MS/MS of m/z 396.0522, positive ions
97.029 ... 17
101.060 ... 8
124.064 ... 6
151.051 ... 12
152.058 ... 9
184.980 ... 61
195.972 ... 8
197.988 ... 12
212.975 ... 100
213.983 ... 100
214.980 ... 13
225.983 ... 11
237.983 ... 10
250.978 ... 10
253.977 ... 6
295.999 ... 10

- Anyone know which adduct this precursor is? [M+H]+
- What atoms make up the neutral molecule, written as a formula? C17H15Cl2N3O4
- Product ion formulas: 213.983 C9H6Cl2NO+; 197.988 C9H6Cl2N+; 151.051 C7H7N2O2+
- Candidate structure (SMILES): COC1(c2nnc(COc3cnc4c(Cl)c(Cl)ccc4c3)o2)CCOC1
- MS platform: Bruker timsTOF Pro 2
- Energy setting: 40 eV
- CCS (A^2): 184.5
